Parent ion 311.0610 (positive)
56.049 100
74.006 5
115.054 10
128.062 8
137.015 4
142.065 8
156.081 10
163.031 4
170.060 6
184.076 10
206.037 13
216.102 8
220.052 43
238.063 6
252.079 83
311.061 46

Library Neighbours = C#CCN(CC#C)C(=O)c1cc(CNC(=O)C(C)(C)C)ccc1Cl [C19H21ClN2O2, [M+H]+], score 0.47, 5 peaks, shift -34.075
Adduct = [M+H]+
Formula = C14H15ClN2O2S
Fragments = 252.079 C13H15ClNO2+; 220.052 C12H11ClNO+; 206.037 C11H9ClNO+
Rdbe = 8
Groups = ester, methoxy, benzene ring, aryl chloride
Smiles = COC(=O)C1=C(C)N(C)C(=S)NC1c1ccccc1Cl
Instrument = Orbitrap ID-X, MSn scans merged into one pseudo-MS2
Collision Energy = stepped or merged NCE 20/30/40/60
